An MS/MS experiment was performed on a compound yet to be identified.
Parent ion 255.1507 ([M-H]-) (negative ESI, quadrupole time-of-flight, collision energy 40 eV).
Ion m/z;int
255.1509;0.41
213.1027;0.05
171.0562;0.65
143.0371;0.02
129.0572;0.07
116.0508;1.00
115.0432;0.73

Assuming [M-H]-, subtracting the adduct gives 255.1507 + 1.0073 = 256.1580 Da for the neutral.
A 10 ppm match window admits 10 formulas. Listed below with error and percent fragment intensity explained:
C16H20N2O +1.6 ppm, 100%
C6H18F2N8O +3.2 ppm, 96%
C6H21FN8S -5.5 ppm, 40%
C11H20F4N2 +6.7 ppm, 29%
C9H17FN8 +7.6 ppm, 99%
Selected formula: C16H20N2O (error +1.6 ppm, RDBE 8).
Annotated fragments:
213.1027 C13H13N2O-, loss of C3H6
171.0562 C10H7N2O-, loss of C6H12
116.0508 C8H6N-, loss of C8H13NO
115.0432 C8H5N-, loss of C8H14NO
Parts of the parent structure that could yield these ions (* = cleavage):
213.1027 *C(C)(C)CNC(=O)c1cccc2[nH]ccc12
171.0562 *CNC(=O)c1cccc2[nH]ccc12
116.0508 *c1cccc2[nH]ccc12
115.0432 *c1cccc2[nH]ccc12
All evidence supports C16H20N2O with the connectivity CC(C)(CNC(=O)c1cccc2[nH]ccc12)C1CC1.
